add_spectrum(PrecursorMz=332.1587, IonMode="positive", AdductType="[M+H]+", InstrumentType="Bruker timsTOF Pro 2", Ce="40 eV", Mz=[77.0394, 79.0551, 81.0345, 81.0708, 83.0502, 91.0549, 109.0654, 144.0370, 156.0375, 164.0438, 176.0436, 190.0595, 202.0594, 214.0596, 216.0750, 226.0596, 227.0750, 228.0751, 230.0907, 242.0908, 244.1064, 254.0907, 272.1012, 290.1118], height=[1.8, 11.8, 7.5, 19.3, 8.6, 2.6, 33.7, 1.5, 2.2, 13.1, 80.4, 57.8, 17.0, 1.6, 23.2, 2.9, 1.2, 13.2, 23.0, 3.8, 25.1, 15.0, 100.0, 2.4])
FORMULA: C15H20F3N3O2
SMILES: CC(C)OC(=O)CC1CCCN(c2nccc(C(F)(F)F)n2)C1
